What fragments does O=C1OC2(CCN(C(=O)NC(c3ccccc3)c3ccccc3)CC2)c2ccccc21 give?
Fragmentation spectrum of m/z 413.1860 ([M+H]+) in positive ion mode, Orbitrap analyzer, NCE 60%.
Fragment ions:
above 30% of base peak at m/z 167.0855 [C13H11+].
5-30% at m/z 165.0699 [C13H9+]; 152.0620 [C12H8+]; 166.0778 [C13H10+].
